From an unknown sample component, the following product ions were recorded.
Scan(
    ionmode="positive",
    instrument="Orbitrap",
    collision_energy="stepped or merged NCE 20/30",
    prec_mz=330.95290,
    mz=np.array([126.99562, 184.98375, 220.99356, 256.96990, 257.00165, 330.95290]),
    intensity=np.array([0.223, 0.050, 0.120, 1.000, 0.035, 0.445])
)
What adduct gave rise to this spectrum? [M+H]+
Calculated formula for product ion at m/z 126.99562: C4H3N2OS+
Name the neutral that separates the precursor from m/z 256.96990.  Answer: C2H2OS
Which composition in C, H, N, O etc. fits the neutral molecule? C12H8Cl2N2OS2
Structure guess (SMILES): O=C1CSC(c2ccc(Cl)cc2Cl)N1c1nccs1
